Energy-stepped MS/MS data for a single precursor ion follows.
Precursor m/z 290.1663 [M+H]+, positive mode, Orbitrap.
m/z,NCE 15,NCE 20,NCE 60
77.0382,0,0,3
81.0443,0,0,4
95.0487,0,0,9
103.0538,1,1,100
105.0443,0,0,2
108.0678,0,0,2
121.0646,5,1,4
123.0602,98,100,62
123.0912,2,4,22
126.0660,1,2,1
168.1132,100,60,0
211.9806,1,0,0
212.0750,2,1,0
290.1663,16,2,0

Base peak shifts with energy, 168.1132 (C8H14N3O+) first, then 103.0538 (C8H7+) at the top of the ramp.
What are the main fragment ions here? 168.1132 C8H14N3O+, 123.0912 C7H11N2+, 123.0602 C8H8F+, 103.0538 C8H7+
Proposed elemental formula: C16H20FN3O
Suggested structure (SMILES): CC(C)c1cnn(CC(=O)NC(C)c2ccc(F)cc2)c1
